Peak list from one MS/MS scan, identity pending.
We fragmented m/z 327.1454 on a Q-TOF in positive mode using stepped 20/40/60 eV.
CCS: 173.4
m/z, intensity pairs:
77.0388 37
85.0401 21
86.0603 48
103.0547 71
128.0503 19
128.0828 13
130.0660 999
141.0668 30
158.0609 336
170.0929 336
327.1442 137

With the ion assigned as [M+H]+, the free molecule has mass 327.1454 - 1.0073 = 326.1381.
Elemental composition C17H18N4O3 (+0.7 ppm, RDBE 11), picked from 47 formulas within 10 ppm.
Identify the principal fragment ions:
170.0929 C7H12N3O2+, loss of C10H7NO
158.0609 C10H8NO+, loss of C7H11N3O2
141.0668 C6H9N2O2+, loss of C11H10N2O
130.0660 C9H8N+, loss of C8H11N3O3; indolylmethyl (quinolinium)
86.0603 C4H8NO+, loss of C13H11N3O2
77.0388 C6H5+, loss of C11H14N4O3; phenyl
Explained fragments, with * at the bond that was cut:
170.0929 *N1CCOC(c2nnc(C)o2)C1
158.0609 *C(=O)Cc1c[nH]c2ccccc12
130.0660 *Cc1c[nH]c2ccccc12
86.0603 *C1CN(*)CCO1
Spectrum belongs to 2-(1H-indol-3-yl)-1-[2-(5-methyl-1,3,4-oxadiazol-2-yl)morpholin-4-yl]ethan-1-one (C17H18N4O3); structure given as n1nc(C)oc1C1CN(C(=O)Cc2c[nH]c3ccccc23)CCO1.
